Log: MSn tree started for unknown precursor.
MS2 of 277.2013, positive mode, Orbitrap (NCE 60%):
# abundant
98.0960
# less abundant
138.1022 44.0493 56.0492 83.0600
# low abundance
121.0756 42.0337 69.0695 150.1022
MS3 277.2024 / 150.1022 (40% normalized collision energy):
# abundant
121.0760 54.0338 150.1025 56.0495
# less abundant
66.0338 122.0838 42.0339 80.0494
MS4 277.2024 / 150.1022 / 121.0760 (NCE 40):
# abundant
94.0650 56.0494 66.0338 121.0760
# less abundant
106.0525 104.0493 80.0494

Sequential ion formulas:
C15H25N4O+, minus C7H13NO gives C8H12N3+, minus CH3N gives C7H9N2+
ADDUCT	[M+H]+
FORMULA	C15H24N4O
SMILES	CCc1nc(C)cc(NCC2CCN(C(C)=O)CC2)n1
